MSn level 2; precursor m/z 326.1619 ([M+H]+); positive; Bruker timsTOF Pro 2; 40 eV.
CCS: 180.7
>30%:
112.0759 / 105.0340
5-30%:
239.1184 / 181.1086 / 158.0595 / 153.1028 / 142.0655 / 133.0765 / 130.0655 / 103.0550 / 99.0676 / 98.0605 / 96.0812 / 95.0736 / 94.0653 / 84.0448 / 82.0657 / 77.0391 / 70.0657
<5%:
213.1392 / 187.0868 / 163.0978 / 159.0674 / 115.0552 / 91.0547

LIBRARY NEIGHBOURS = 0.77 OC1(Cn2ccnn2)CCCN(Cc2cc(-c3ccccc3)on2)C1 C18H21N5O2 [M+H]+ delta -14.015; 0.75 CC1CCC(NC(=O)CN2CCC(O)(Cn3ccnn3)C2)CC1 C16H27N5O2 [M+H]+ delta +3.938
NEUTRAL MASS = 325.1539
FORMULA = C17H19N5O2
DIAGNOSTIC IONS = 77.0391 = phenyl
RDBE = 11
SMILES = OC1(Cn2ccnn2)CCN(Cc2cc(-c3ccccc3)on2)C1
